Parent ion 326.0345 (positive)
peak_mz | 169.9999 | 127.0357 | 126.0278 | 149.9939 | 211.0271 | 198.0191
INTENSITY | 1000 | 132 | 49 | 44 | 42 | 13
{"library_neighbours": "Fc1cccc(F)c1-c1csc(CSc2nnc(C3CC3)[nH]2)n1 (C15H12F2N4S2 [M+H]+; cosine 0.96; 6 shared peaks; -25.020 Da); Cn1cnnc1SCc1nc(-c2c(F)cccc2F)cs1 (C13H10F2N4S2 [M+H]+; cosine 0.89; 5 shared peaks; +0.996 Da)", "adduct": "[M+H]+", "candidate_formulas": "C12H9F2N5S2 (+1.5 ppm), C9H2F3N9O2 (-3.5 ppm), C15H8N3O4P (+6.1 ppm); 93 CHNOPSFCl formulas within 10 ppm", "formula": "C12H9F2N5S2", "fragments": "211.0271 C10H7F2NS+", "groups": "thioether; benzene ring; thiazole; aryl fluoride", "smiles": "Nc1nnc(SCc2nc(-c3c(F)cccc3F)cs2)[nH]1", "instrument": "Bruker timsTOF Pro 2", "collision_energy": "60 eV", "ccs": "164.5"}
